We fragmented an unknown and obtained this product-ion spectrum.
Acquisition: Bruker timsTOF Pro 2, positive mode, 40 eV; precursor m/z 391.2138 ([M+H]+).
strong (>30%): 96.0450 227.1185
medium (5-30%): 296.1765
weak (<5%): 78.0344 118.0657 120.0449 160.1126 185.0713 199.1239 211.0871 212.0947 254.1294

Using [M+H]+, the arithmetic 391.2138 - 1.0073 gives 390.2065 Da for M.
Accurate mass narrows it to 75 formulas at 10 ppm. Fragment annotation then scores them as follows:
C20H27FN4O3 -0.5 ppm, 100%
C23H26N4O2 +2.4 ppm, 100%
C13H24F2N10O2 +3.5 ppm, 95%
Result: C23H26N4O2 (+2.4 ppm, RDBE 13). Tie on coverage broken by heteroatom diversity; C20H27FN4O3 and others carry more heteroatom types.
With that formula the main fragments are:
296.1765 C18H22N3O+, loss of C5H5NO
227.1185 C14H15N2O+, loss of C9H12N2O
199.1239 C13H15N2+, loss of C10H12N2O2
96.0450 C5H6NO+, loss of C18H21N3O
Compound: Cc1ccc(-n2ncc(C(=O)N3CCC(Oc4cccnc4)C3)c2C(C)C)cc1; Formula: C23H26N4O2
